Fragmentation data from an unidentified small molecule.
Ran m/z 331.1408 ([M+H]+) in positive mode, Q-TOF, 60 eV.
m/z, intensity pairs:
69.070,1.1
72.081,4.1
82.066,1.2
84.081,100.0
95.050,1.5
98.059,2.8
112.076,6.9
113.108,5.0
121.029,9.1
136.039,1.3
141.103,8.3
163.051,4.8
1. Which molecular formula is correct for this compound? C16H18N4O4
2. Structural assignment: CC1(C)CNC(=O)C1NCc1nc(-c2ccc3c(c2)OCO3)no1
